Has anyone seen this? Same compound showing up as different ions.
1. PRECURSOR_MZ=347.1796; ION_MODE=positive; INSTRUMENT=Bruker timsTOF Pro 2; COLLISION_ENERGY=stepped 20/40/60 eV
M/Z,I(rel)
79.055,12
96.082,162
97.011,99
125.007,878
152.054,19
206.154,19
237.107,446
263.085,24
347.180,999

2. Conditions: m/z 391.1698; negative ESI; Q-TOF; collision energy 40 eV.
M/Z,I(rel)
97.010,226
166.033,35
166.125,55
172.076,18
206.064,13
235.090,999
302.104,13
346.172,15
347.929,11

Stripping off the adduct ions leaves 346.1723 from 347.1796 as [M+H]+, 346.1716 from 391.1698 as [M+HCOO]-.
Formula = C19H26N2O2S
Fragments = from the [M+HCOO]- precursor, 235.090 C12H15N2OS-, 166.125 C10H16NO-, 166.033 C8H8NOS-, 97.010 C5H5S-
Smiles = Cc1cc(C(=O)NC2CC3CN(C(=O)CC4CC4(C)C)CC32)cs1
Name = N-{3-[2-(2,2-dimethylcyclopropyl)acetyl]-3-azabicyclo[3.2.0]heptan-6-yl}-5-methylthiophene-3-carboxamide
